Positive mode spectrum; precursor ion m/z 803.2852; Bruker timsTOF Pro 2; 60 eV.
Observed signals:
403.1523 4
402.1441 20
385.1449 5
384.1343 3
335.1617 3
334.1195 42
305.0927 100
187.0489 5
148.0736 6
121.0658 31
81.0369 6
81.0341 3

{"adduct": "[2M+H]+", "formula": "C23H19N3O4", "fragments": "402.1441 C23H20N3O4+, 334.1195 C19H16N3O3+, 305.0927 C18H13N2O3+, 187.0489 C10H7N2O2+, 121.0658 C8H9O+", "rdbe": "16", "name": "5-[(furan-2-yl)methyl]-3-(2-hydroxyphenyl)-4-(3-methoxyphenyl)-1H,4H,5H,6H-pyrrolo[3,4-c]pyrazol-6-one", "smiles": "n1[nH]c2c(c1-c1ccccc1O)C(c1cccc(OC)c1)N(Cc1ccco1)C2=O"}
